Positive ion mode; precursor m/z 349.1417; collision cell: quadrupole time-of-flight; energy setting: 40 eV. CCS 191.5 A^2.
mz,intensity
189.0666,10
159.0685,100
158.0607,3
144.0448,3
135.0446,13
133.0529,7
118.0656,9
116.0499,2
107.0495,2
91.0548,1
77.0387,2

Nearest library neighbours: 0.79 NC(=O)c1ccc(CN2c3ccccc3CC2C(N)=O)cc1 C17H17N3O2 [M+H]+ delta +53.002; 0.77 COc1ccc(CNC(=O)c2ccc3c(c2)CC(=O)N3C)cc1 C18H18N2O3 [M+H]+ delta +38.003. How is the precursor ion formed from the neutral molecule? [M+H]+. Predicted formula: C18H16N6O2. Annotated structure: COc1ccc(-c2nc(Cn3nnc(-c4ccc(C)cc4)n3)no2)cc1. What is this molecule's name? 2-{[5-(4-methoxyphenyl)-1,2,4-oxadiazol-3-yl]methyl}-5-(4-methylphenyl)-2H-1,2,3,4-tetrazole.
